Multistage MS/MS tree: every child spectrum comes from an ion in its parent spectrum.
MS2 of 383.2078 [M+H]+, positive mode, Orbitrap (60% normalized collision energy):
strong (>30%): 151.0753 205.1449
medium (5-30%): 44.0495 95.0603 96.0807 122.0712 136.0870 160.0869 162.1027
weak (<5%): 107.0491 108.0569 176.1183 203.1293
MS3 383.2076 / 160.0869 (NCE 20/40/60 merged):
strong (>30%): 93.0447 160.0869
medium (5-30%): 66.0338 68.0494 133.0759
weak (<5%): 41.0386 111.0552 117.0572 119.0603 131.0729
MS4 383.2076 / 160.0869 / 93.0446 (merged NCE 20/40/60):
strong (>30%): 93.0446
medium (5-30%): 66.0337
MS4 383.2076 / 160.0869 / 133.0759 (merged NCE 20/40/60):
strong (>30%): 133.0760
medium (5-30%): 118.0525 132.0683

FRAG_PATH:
C21H27N4O3+, minus C12H17NO3 gives C9H10N3+, minus C4H5N gives C5H5N2+
C21H27N4O3+, minus C12H17NO3 gives C9H10N3+, minus CHN gives C8H9N2+
Q: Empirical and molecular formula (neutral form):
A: C21H26N4O3
Q: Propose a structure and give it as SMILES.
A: COc1ccc(CC(=O)N2CC3CN(c4nccc(C)n4)CC3C2)cc1OC
